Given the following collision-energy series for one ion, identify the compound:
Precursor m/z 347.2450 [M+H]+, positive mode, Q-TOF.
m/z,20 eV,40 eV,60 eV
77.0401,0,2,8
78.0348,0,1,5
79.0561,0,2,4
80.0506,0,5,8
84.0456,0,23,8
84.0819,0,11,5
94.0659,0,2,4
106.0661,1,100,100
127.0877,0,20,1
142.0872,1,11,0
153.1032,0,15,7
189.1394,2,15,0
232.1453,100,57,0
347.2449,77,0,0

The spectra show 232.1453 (C13H18N3O+) as the strongest signal at low energy, with 106.0661 (C7H8N+) taking its place at high energy.
1. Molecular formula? C19H30N4O2
2. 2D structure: CC1CN(C(=O)NC2CCN(C(C)c3ccncc3)CC2)C(C)CO1
